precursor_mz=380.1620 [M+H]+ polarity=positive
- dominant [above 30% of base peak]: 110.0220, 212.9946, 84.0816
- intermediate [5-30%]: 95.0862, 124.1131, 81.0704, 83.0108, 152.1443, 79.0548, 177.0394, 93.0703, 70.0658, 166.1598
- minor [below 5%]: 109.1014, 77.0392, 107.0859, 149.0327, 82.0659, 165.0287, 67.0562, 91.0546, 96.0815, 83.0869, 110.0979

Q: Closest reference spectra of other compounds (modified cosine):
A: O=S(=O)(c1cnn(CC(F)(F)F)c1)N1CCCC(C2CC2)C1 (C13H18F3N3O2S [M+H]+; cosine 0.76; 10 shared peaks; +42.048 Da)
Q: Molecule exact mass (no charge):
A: 379.1541
Q: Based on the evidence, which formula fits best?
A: C16H24F3N3O2S
Q: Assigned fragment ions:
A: 212.9946 C5H4F3N2O2S+; 152.1443 C10H18N+; 124.1131 C8H14N+; 95.0862 C7H11+; 84.0816 C5H10N+; 83.0108 C2H2F3+; 81.0704 C6H9+; 79.0548 C6H7+
Q: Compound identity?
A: 3-cyclohexyl-1-{[1-(2,2,2-trifluoroethyl)-1H-pyrazol-4-yl]sulfonyl}piperidine
Q: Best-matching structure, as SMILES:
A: O=S(=O)(c1cnn(CC(F)(F)F)c1)N1CCCC(C2CCCCC2)C1
Q: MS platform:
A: Bruker timsTOF Pro 2
Q: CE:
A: 60 eV
Q: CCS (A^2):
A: 184.2
